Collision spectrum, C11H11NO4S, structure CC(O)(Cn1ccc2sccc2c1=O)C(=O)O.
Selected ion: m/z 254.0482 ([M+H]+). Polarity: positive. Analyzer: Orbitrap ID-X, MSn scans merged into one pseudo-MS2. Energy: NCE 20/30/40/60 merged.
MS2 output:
│ ProductMz │ rel. int. │ assignment │
│ 208.0427 │ 1000 │ C10H10NO2S+ │
│ 152.0164 │ 443 │ C7H6NOS+ │
│ 134.0059 │ 134 │ C7H4NS+ │
│ 254.0479 │ 77 │ C11H12NO4S+ │
│ 165.0243 │ 63 │ C8H7NOS+ │
│ 166.0321 │ 63 │ C8H8NOS+ │
│ 151.0086 │ 57 │ C7H5NOS+ │
│ 90.0338 │ 41 │  │
